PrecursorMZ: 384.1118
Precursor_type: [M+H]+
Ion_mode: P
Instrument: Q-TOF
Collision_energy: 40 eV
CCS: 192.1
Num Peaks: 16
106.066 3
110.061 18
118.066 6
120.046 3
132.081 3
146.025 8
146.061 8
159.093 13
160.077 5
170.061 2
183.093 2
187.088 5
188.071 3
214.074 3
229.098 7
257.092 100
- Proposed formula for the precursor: C20H19ClN3O3+
- Which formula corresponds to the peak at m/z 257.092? C14H13N2O3+
- State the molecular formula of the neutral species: C20H18ClN3O3
- Groups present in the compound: amide; benzene ring; aryl chloride
- Can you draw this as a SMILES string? Cc1noc(C)c1CC(=O)Nc1cccc(C(=O)Nc2ccc(Cl)cc2)c1
